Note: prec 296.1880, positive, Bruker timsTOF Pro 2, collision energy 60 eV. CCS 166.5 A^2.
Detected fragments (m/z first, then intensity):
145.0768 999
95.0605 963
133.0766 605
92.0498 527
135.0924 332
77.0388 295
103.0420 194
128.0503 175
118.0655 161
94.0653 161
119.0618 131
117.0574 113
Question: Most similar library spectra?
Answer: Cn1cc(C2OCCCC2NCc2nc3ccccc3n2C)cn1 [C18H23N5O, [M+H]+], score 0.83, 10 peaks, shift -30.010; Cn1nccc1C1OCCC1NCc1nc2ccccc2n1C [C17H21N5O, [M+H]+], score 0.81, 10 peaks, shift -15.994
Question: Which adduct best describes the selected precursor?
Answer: [M+H]+
Question: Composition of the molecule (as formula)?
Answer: C17H21N5
Question: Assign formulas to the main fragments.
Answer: 145.0768 C9H9N2+, 135.0924 C8H11N2+, 133.0766 C8H9N2+, 95.0605 C5H7N2+, 92.0498 C6H6N+
Question: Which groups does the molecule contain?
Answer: tertiary amine; benzene ring; pyrrolidine; imidazole; pyrazole
Question: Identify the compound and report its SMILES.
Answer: Cn1cc(C2CCCN2Cc2nc3ccccc3n2C)cn1
Question: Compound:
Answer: 1-methyl-2-{[2-(1-methyl-1H-pyrazol-4-yl)pyrrolidin-1-yl]methyl}-1H-1,3-benzodiazole
